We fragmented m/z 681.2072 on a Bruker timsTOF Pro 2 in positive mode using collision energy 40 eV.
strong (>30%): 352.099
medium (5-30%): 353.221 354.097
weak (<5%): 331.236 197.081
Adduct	[2M+Na]+
Neutral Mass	329.1086
Formula	C18H19NO3S
